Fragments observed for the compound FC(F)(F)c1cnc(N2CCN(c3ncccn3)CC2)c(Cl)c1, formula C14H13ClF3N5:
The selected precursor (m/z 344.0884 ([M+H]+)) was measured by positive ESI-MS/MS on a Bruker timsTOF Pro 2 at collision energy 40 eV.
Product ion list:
223.0250 [999]; 122.0720 [229]; 196.0147 [79]; 197.0101 [38]; 187.0483 [35]; 148.0875 [29]; 95.0610 [22]
